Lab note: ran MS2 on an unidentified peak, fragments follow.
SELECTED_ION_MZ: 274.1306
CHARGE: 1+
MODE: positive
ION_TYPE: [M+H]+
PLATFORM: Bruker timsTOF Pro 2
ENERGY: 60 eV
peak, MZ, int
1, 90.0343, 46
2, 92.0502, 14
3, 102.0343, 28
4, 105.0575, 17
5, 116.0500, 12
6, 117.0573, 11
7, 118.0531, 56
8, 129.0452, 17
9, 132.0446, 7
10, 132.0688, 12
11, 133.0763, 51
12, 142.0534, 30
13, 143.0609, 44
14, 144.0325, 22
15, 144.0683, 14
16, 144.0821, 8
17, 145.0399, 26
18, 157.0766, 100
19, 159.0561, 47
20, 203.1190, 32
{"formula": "C13H15N5O2", "groups": "amide, benzene ring", "smiles": "n1nnc(-c2cccc(NC(=O)C3CCCO3)c2)n1C"}
